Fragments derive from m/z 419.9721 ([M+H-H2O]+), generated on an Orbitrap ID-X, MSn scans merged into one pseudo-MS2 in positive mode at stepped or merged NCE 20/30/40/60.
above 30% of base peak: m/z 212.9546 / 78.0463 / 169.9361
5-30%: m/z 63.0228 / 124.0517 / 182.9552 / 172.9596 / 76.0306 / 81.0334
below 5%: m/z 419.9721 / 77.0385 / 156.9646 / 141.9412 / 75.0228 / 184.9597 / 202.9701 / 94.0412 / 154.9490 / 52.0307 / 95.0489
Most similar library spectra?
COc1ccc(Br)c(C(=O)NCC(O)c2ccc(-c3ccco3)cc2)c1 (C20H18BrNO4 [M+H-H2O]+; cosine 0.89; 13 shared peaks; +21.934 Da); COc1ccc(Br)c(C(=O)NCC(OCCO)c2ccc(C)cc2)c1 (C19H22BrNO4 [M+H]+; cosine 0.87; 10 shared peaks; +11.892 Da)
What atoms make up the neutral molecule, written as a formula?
C18H16BrNO3S2
Neutral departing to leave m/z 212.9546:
C10H9NS2
Which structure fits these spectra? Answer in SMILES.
COc1ccc(Br)c(C(=O)NCC(O)(c2ccsc2)c2cccs2)c1
